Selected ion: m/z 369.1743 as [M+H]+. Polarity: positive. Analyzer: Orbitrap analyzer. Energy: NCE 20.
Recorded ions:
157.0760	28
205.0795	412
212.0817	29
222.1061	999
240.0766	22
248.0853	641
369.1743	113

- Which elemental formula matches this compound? C20H24N4OS
- Structure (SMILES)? CSCCC(NC(=O)NCCc1ccccc1)c1nc2ccccc2[nH]1
